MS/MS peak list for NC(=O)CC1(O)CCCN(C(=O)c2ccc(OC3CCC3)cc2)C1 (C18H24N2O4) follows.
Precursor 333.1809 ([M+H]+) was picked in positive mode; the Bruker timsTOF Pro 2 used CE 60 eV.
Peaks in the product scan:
mass_to_charge=65.0383 h=4
mass_to_charge=93.0336 h=29
mass_to_charge=96.0809 h=7
mass_to_charge=121.0286 h=100
Ion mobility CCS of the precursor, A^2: 183.6
